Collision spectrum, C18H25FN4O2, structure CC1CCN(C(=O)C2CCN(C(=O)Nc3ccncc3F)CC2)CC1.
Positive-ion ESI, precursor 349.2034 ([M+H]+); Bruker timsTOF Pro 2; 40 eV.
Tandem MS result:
Mz 84.082 Int 0.12, Mz 94.066 Int 0.02, Mz 100.113 Int 0.65, Mz 112.077 Int 0.59, Mz 126.092 Int 0.04, Mz 139.031 Int 1.00, Mz 194.155 Int 0.16, Mz 211.181 Int 0.30, Mz 237.161 Int 0.05
